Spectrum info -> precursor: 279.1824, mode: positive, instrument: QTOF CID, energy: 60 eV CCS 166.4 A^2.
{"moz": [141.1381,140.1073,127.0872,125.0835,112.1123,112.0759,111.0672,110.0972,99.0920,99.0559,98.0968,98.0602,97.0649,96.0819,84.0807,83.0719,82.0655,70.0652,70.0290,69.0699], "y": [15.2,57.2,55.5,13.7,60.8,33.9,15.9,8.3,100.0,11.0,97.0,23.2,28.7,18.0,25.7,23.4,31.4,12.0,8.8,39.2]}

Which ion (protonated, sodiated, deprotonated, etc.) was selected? [M+H]+
Which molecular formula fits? C14H22N4O2
Key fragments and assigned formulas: 140.1073 C8H14NO+, 127.0872 C6H11N2O+, 112.1123 C7H14N+, 112.0759 C6H10NO+, 99.0920 C5H11N2+, 98.0968 C6H12N+, 82.0655 C5H8N+, 69.0699 C5H9+
Groups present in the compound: lactam, tertiary amine, piperazine
Please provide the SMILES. CCCC1(C)C(=O)NCCN1Cc1noc(C2CC2)n1
